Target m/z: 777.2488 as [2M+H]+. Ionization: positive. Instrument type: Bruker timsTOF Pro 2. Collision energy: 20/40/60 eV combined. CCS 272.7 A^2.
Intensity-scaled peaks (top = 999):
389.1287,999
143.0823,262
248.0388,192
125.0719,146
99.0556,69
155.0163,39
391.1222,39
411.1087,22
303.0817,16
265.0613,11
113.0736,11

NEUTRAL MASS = 388.1205
FORMULA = C18H20N4O4S
SMILES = Cc1ccc(S(=O)(=O)n2ccc(C(=O)N3CC(N4CCNC4=O)C3)c2)cc1
